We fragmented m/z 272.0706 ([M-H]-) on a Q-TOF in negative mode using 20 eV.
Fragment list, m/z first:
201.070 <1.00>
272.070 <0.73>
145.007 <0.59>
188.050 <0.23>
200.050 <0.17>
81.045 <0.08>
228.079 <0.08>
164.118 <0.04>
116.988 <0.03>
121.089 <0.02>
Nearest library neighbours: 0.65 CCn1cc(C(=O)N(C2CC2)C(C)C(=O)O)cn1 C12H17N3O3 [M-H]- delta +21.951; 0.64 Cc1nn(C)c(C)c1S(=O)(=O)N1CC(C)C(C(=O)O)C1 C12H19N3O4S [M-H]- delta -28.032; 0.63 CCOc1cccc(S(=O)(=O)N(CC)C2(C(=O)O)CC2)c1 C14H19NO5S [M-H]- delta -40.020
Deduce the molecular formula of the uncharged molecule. C10H15N3O4S
Assign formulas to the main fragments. 228.079 C9H14N3O2S-, 200.050 C7H10N3O2S-, 188.050 C6H10N3O2S-, 145.007 C4H5N2O2S-, 81.045 C4H5N2-
Canonical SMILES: N(CC)(C1(C(=O)O)CC1)S(=O)(=O)c1cnn(C)c1
Structure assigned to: 1-(N-ethyl-1-methyl-1H-pyrazole-4-sulfonamido)cyclopropane-1-carboxylic acid
